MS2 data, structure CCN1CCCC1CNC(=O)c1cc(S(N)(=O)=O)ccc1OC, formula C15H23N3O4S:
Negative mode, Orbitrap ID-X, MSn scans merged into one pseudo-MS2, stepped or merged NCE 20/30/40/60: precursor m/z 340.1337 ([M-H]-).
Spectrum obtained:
strong (>30%): 156.0124 [C6H6NO2S-] 92.0504 [C6H6N-]
medium (5-30%): 340.1322 [C15H22N3O4S-] 186.0227 [C7H8NO3S-] 79.9809 [H2NO2S-] 78.9732 [HNO2S-] 63.9623 [O2S-] 61.9704 [NOS-]
weak (<5%): 107.0375 [C6H5NO-] 77.9654 [NO2S-]
